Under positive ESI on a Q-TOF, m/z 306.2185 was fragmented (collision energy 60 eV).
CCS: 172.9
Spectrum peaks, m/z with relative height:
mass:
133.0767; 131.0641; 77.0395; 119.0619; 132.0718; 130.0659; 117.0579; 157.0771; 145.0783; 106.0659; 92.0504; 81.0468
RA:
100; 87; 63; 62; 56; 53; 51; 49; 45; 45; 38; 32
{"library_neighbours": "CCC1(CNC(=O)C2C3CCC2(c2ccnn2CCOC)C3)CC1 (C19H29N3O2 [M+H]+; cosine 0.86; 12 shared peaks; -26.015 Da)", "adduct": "[M+H]+", "formula": "C17H27N3O2", "fragments": "157.0771 C10H9N2+, 145.0783 C9H9N2+, 133.0767 C8H9N2+, 130.0659 C9H8N+, 119.0619 C7H7N2+, 117.0579 C8H7N+, 106.0659 C7H8N+, 77.0395 C6H5+", "smiles": "CCN(CC)C(=O)C1C2CCC1(c1ccnn1CCOC)C2"}
